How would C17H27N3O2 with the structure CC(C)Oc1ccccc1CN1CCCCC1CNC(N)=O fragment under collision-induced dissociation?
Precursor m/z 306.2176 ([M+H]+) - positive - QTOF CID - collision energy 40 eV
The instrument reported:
abundant: 107.0496 [C7H7O+]
less abundant: 149.0967 [C10H13O+]	77.0387 [C6H5+]	79.0544 [C6H7+]
low abundance: 91.0545 [C7H7+]	121.0652 [C8H9O+]	109.0654 [C7H9O+]
Collision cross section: 170.1
